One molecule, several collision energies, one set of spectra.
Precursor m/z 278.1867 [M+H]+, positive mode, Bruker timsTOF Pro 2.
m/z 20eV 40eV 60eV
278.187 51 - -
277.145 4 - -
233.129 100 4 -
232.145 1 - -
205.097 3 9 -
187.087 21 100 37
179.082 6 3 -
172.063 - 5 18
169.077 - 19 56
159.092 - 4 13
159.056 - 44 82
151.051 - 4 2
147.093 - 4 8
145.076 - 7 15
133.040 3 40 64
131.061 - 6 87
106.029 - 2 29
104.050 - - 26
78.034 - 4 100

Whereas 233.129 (C13H17N2O2+) is the most intense fragment under gentle conditions, 78.034 (C5H4N+) prevails under harsh ones.
Assign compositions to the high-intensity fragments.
233.129 C13H17N2O2+; 187.087 C11H11N2O+; 172.063 C10H8N2O+; 169.077 C11H9N2+; 159.092 C10H11N2+; 159.056 C9H7N2O+; 145.076 C9H9N2+; 133.040 C7H5N2O+
What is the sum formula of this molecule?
C15H23N3O2
Structure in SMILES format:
CCOC(=O)c1cnccc1N1CCCC(N(C)C)C1
